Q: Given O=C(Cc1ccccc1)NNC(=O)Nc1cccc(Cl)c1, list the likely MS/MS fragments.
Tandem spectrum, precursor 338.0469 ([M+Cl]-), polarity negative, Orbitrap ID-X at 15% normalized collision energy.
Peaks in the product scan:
302.070 100
292.030 16
175.051 8
149.071 49
94.040 4
44.998 14
